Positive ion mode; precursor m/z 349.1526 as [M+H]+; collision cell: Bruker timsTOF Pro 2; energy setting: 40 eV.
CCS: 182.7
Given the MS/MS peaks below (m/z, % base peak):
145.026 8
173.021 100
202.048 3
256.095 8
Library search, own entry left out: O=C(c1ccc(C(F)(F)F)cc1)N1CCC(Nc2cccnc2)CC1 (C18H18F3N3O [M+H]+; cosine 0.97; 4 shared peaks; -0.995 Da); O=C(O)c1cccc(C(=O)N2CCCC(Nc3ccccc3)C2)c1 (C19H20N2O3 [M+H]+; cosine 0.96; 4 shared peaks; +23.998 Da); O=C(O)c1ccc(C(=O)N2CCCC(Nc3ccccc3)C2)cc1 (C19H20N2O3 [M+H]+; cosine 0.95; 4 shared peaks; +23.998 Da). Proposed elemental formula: C19H19F3N2O. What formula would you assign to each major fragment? 256.095 C13H13F3NO+, 173.021 C8H4F3O+, 145.026 C7H4F3+. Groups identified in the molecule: amide; aniline nitrogen; benzene ring; piperidine; trifluoromethyl. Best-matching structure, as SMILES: O=C(c1ccc(C(F)(F)F)cc1)N1CCCC(Nc2ccccc2)C1.
